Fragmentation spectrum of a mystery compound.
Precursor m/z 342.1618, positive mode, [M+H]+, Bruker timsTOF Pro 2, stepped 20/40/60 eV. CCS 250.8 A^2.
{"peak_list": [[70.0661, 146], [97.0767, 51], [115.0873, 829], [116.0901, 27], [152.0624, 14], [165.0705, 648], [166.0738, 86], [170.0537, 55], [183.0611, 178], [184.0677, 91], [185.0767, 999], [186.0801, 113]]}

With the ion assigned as [M+H]+, the free molecule has mass 342.1618 - 1.0073 = 341.1545.
44 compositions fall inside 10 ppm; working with C19H20FN3O2 (+1.7 ppm; RDBE 11).
Sub-formulas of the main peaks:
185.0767 C13H10F+, loss of C6H11N3O2
184.0677 C13H9F+, loss of C6H12N3O2
183.0611 C13H8F+, loss of C6H13N3O2
115.0873 C5H11N2O+, loss of C14H10FNO
70.0661 C4H8N+, loss of C15H13FN2O2
So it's O=C(NC1CCCNC1=O)NC(c1ccccc1)c1cccc(F)c1, which fits C19H20FN3O2.
